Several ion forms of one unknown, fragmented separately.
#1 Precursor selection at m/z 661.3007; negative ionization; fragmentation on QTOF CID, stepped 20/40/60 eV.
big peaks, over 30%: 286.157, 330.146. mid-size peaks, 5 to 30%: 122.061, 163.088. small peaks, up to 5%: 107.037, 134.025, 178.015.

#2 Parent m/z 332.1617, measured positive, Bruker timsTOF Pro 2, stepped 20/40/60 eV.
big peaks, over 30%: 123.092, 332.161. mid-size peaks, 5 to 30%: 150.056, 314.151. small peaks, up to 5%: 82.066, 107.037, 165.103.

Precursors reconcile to 331.1540 from 661.3007 as [2M-H]-, 331.1544 from 332.1617 as [M+H]+.
Molecular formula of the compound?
C17H21N3O4
Can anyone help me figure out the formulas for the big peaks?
from the [M+H]+ precursor, 314.151 C17H20N3O3+; 150.056 C8H8NO2+; 123.092 C7H11N2+
Write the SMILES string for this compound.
COc1cc(NC(=O)CCc2c(C)nn(C)c2C)ccc1C(=O)O
Give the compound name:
2-methoxy-4-[3-(1,3,5-trimethyl-1H-pyrazol-4-yl)propanamido]benzoic acid
